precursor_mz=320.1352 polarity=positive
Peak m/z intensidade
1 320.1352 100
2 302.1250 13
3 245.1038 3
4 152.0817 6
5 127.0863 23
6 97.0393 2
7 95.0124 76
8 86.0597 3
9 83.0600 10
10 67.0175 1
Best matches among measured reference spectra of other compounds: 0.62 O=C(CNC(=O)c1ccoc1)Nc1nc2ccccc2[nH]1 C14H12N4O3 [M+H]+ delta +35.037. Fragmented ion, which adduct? [M+H]+. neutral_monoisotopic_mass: 319.1281. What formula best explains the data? C14H17N5O4. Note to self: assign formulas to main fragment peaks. 302.1250 C14H16N5O3+, 95.0124 C5H3O2+, 86.0597 C4H8NO+. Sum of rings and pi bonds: 9. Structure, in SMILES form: COc1nc(CNC(=O)c2ccoc2)nc(N2CCOCC2)n1. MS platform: Orbitrap ID-X. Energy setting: stepped or merged NCE 15/20/45/60.
